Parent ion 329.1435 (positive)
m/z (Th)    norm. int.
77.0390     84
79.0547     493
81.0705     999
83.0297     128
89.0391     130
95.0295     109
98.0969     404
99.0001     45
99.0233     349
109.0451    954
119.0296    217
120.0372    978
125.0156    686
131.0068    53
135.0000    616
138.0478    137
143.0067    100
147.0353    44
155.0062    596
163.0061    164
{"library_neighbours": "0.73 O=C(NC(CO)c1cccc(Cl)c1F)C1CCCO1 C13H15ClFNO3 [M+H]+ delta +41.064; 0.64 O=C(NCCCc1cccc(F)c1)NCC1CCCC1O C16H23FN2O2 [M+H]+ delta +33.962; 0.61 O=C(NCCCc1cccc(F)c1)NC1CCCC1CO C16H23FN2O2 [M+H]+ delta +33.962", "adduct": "[M+H]+", "formula": "C16H22ClFN2O2", "diagnostic_ions": "125.0156 = chlorobenzyl; 109.0451 = fluorobenzyl; 77.0390 = phenyl", "smiles": "C(CO)(NC1CCC(NC(C)=O)CC1)c1ccc(Cl)c(F)c1", "name": "N-(4-{[1-(4-chloro-3-fluorophenyl)-2-hydroxyethyl]amino}cyclohexyl)acetamide", "instrument": "Bruker timsTOF Pro 2", "collision_energy": "60 eV"}
